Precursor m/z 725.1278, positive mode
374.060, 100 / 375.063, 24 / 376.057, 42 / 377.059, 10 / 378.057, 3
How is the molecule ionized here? [2M+Na]+. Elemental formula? C17H18ClNO3S. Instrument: Bruker timsTOF Pro 2. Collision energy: 20 eV. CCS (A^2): 257.7.
